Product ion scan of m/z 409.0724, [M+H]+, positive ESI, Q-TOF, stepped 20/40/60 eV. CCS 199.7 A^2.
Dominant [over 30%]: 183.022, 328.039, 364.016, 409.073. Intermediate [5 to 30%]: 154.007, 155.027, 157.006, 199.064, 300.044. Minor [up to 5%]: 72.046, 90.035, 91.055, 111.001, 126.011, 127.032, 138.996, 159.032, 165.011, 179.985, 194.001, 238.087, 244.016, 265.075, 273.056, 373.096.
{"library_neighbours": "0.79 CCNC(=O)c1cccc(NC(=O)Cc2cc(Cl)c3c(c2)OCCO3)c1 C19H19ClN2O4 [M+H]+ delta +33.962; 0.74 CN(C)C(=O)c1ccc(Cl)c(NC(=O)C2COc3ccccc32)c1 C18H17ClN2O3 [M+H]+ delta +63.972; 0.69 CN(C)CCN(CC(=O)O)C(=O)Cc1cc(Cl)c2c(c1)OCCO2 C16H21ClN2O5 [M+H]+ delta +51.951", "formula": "C19H18Cl2N2O4", "diagnostic_ions": "91.055 = benzyl/tropylium", "smiles": "c1c(CC(=O)Nc2cc(C(=O)N(C)C)ccc2Cl)cc(Cl)c2c1OCCO2"}
